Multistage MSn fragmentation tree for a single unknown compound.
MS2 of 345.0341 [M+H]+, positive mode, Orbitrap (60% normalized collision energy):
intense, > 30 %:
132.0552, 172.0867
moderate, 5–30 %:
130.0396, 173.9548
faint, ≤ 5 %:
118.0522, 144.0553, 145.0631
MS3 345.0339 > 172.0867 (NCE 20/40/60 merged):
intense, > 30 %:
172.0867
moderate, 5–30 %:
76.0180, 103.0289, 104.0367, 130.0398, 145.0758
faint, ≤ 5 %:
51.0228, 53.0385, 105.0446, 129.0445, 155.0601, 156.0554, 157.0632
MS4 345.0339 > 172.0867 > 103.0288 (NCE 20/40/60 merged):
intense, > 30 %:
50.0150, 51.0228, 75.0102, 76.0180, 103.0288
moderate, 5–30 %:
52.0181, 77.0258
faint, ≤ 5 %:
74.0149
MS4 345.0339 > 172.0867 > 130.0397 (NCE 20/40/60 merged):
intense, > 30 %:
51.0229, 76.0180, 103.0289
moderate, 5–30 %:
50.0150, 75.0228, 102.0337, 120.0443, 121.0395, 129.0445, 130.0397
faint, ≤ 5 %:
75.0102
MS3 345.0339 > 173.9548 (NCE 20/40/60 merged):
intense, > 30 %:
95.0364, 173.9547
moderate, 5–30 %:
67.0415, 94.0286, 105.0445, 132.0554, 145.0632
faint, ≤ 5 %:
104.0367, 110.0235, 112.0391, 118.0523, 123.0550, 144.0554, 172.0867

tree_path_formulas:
C15H14BrN4O+ -(C5H4BrNO)-> C10H10N3+ -(C4H7N)-> C6H3N2+
C15H14BrN4O+ -(C5H4BrNO)-> C10H10N3+ -(C3H6)-> C7H4N3+
C15H14BrN4O+ -(C10H9N3)-> C5H5BrNO+
Q: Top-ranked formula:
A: C15H13BrN4O
Q: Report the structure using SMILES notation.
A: c1(OC2CCN(c3ccnc(C#N)c3)C2)ccncc1Br
